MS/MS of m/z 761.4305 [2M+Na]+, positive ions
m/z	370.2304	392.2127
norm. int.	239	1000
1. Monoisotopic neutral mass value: 369.2216
2. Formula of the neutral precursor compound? C22H28FN3O
3. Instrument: Bruker timsTOF Pro 2
4. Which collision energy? 20 eV
5. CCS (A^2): 263.2
